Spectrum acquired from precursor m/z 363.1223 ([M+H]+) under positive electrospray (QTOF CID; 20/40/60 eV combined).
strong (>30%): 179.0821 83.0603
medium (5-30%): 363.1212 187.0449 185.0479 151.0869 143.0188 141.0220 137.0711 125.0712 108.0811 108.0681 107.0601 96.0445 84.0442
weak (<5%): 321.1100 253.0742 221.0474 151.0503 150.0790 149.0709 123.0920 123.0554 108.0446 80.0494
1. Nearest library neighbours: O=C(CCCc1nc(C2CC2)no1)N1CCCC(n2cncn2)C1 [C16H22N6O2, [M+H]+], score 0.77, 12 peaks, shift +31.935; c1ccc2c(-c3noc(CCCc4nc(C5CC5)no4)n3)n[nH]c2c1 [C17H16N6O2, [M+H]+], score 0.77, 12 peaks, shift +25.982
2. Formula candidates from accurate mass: C10H25Cl2N6O2P (-0.9 ppm), C17H19ClN4O3 (+1.3 ppm), C12H27O8PS (-3.9 ppm), C9H20ClFN6O6 (+9.2 ppm); 118 CHNOPSFCl formulas within 10 ppm
3. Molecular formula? C17H19ClN4O3
4. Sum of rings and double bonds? 10
5. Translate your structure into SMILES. CC(=O)Nc1ccc(NC(=O)CCCc2nc(C3CC3)no2)cc1Cl
